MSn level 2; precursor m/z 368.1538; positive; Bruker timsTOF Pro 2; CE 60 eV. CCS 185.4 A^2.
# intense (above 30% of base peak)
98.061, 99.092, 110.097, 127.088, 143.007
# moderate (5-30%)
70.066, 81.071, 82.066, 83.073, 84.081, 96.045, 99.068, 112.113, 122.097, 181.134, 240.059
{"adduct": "[M+H]+", "neutral_mass": "367.1463", "fragments": "143.007 C7H5ClF+, 127.088 C6H11N2O+, 110.097 C7H12N+", "diagnostic_ions": "84.081 = tetrahydropyridinium (piperidine type), 70.066 = pyrrolinium (proline/pyrrolidine immonium)", "formula": "C18H23ClFN3O2", "groups": "amide, lactam, tertiary amine, benzene ring, piperidine, aryl fluoride, aryl chloride", "smiles": "O=C1C(N2CCC(NC(=O)Cc3cccc(Cl)c3F)CC2)CCN1C"}
